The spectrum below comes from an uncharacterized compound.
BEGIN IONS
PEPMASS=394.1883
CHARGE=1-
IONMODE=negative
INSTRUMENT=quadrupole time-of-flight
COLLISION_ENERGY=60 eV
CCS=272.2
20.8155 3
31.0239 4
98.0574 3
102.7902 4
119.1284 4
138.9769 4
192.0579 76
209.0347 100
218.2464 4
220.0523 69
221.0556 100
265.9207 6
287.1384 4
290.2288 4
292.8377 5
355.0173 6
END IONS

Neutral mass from [M-H]-: 394.1883 + 1.0073 = 395.1956 Da.
At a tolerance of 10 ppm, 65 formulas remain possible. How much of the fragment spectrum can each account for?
C21H25N5O3 -0.4 ppm, 89%
C15H26N9O2P +2.2 ppm, 72%
C19H24F3N5O +5.8 ppm, 72%
Top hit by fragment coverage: C21H25N5O3 [-0.4 ppm, RDBE 12]
Fragment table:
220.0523 C13H6N3O-, loss of C8H18N2O2
209.0347 C12H5N2O2-, loss of C9H19N3O
192.0579 C12H6N3-, loss of C9H18N2O3
These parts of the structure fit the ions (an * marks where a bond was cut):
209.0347 *C(=O)c1c[nH]nc1-c1cc2ccccc2o1
Candidate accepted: CC(C)NC(=O)CN1CCN(C(=O)c2c[nH]nc2-c2cc3ccccc3o2)CC1, C21H25N5O3.
